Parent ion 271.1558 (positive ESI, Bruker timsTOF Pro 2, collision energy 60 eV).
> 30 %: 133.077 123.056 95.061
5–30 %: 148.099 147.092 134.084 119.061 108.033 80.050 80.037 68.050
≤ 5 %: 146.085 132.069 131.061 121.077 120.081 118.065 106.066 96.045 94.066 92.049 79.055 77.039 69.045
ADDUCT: [M+H]+
CANDIDATE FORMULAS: C15H18N4O (+1.7 ppm), C14H23ClN2O (-5.1 ppm), C9H23ClN4O3 (+9.8 ppm); 16 CHNOPSFCl formulas within 10 ppm
FORMULA: C15H18N4O
FRAGMENTS: 133.077 C8H9N2+; 123.056 C6H7N2O+; 95.061 C5H7N2+
SMILES: CCc1nc(C(=O)N2CCN(C)c3ccccc32)c[nH]1
